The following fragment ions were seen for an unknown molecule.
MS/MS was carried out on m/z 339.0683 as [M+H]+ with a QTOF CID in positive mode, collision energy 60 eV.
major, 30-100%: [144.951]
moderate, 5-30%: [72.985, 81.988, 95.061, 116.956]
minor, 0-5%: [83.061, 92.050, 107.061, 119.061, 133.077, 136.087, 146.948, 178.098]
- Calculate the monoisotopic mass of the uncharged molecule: 338.0604
- Which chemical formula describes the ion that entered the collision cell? C14H16ClN4O2S+
- Fragment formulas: 144.951 C5H2ClOS+; 116.956 C4H2ClS+; 81.988 C4H2S+
- The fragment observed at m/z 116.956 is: C4H2ClS+
- Identify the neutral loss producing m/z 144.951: C9H14N4O
- Elemental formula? C14H15ClN4O2S
- Sum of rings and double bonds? 9
- Groups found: amide; lactam; thiophene; pyrazole; aryl chloride
- SMILES: Cn1nccc1C1NC(=O)CCC1NC(=O)c1ccsc1Cl
